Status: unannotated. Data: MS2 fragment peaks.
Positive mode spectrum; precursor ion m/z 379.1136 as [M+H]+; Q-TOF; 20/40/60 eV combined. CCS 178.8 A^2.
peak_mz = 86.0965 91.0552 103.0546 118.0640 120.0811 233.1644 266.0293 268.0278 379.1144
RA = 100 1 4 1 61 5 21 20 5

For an [M+H]+ ion, the uncharged species has mass 379.1136 - 1.0073 = 378.1063 Da.
Elemental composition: C17H23BrN4O, +2.1 ppm, RDBE 8.
So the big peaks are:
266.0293 C11H13BrN3+, loss of C6H11NO
233.1644 C14H21N2O+, loss of C3H3BrN2
120.0811 C8H10N+, loss of C9H14BrN3O
103.0546 C8H7+, loss of C9H17BrN4O
86.0965 C5H12N+, loss of C12H12BrN3O; leucine/isoleucine immonium
Output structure c1(Br)cnn(CCc2ccc(NC(=O)C(N)CC(C)C)cc2)c1, formula C17H23BrN4O.
